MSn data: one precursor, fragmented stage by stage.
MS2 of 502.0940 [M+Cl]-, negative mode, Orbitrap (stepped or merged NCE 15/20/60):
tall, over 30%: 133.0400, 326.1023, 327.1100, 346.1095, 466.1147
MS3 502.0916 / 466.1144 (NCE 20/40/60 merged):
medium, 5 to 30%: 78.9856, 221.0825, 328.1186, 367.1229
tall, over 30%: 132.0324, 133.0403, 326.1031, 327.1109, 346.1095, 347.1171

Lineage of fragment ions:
C20H20ClF3N5O3S-, minus ClH gives C20H19F3N5O3S-
1. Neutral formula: C20H20F3N5O3S
2. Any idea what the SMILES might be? CN(c1cccc(CNc2nc(Nc3ccc(O)cc3)ncc2C(F)(F)F)c1)S(C)(=O)=O
